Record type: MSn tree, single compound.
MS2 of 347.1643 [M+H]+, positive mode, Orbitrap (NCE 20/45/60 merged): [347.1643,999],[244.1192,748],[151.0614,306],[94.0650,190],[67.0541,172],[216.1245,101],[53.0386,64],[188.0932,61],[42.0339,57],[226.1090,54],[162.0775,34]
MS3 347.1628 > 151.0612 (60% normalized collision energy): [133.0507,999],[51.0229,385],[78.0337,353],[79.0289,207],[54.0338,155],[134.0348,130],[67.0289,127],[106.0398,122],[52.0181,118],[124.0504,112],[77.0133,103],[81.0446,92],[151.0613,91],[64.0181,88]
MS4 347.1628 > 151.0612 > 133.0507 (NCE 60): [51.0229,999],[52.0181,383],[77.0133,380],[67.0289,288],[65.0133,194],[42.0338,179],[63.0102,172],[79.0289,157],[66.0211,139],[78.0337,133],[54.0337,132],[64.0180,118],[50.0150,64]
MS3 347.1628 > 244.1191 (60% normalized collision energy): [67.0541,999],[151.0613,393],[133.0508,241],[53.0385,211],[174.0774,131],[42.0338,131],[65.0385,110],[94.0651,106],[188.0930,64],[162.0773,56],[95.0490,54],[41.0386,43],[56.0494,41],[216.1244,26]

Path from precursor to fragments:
C16H23N6OS+ -(C4H9NS)-> C12H14N5O+
Question: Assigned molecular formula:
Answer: C16H22N6OS
Question: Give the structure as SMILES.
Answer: Cn1ncc2c(N3CCCC(C(=O)N4CCSCC4)C3)ncnc21
Question: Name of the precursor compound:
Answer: 4-(1-{1-methyl-1H-pyrazolo[3,4-d]pyrimidin-4-yl}piperidine-3-carbonyl)thiomorpholine
